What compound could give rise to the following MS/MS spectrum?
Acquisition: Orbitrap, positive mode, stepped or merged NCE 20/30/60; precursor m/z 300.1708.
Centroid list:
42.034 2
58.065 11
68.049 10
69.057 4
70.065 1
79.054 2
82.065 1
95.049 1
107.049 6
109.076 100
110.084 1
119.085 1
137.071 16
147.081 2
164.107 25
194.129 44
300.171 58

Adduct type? [M+H]+. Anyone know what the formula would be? C17H21N3O2. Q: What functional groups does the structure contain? amide; benzene ring; pyrazole. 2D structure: Cc1n[nH]c(C)c1CC(=O)N1Cc2ccccc2OC(C)C1.
